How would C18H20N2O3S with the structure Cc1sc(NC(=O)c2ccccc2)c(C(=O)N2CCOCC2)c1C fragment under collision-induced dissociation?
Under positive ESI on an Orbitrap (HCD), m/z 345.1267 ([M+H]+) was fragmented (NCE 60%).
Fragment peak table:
+++, 30-100%: [105.0332 [C7H5O+], 88.0754 [C4H10NO+]]
++, 5-30%: [95.0488]
+, 0-5%: [258.0584 [C14H12NO2S+], 70.0648 [C4H8N+]]
